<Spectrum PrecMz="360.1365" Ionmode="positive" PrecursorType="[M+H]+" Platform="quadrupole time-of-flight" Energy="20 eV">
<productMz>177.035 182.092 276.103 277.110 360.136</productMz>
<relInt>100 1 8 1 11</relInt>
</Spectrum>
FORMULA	C18H18FN3O4
GROUPS	amide; methoxy; benzene ring; pyrrolidine; aryl fluoride
NAME	2-[(2R,4R)-1-(6-fluoro-2H-chromene-3-carbonyl)-4-methoxypyrrolidin-2-yl]-5-methyl-1,3,4-oxadiazole
SMILES	COC1CC(c2nnc(C)o2)N(C(=O)C2=Cc3cc(F)ccc3OC2)C1
